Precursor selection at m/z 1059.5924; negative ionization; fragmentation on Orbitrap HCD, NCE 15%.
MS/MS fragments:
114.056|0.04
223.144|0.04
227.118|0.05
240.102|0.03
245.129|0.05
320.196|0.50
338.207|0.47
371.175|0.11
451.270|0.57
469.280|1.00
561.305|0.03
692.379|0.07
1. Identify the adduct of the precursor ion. [M+HCOO]-
2. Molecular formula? C58H78N8O8
3. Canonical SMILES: CNC(C)C(=O)NC(C(=O)N1CCCC1C(=O)NC1c2ccccc2CC1OCC#CC#CCOC1Cc2ccccc2C1NC(=O)C1CCCN1C(=O)C(NC(=O)C(C)NC)C1CCCCC1)C1CCCCC1
